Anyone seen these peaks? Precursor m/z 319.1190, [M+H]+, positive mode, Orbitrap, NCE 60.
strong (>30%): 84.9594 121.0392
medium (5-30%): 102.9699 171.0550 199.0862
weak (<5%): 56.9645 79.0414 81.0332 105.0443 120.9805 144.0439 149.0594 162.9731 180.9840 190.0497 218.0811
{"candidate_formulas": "C18H14N4O2 (+0.2 ppm), C18H22OS2 (+1.6 ppm), C15H18ClF3N2 (+2.1 ppm), C8H23N4O5PS (-3.0 ppm), C9H23ClN4O4S (-3.6 ppm); 31 CHNOPSFCl formulas within 5 ppm", "formula": "C18H14N4O2", "smiles": "c1cccc2c(=O)c(-c3nc(-c4ccncc4)no3)cn(CC)c12"}
